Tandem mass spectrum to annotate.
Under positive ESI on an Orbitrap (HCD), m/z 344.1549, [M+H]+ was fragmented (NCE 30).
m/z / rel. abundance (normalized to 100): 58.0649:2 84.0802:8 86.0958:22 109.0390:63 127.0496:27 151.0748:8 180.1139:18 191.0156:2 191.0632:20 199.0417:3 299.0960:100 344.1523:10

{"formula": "C17H21N5OS", "smiles": "CN(C)CCCN(C(=O)c1ccn(C)n1)c1nc2ccccc2s1"}
